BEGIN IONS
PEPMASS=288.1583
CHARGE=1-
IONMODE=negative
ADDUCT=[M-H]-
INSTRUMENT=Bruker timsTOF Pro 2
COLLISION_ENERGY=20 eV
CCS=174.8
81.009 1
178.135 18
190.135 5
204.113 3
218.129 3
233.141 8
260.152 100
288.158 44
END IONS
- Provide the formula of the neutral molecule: C13H19N7O
- Groups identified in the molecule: amide; pyrazole
- Identify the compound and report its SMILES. O=C(Cn1cnnn1)Nc1cc(C2CCCCCC2)[nH]n1
